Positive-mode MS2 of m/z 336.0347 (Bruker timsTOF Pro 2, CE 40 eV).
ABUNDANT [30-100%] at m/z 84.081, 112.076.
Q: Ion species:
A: [M+H]+
Q: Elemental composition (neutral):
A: C14H14BrN3O2
Q: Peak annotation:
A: 112.076 C6H10NO+, 84.081 C5H10N+
Q: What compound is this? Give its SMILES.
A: CN1CCC(C)(c2nc(-c3cccc(Br)c3)no2)C1=O
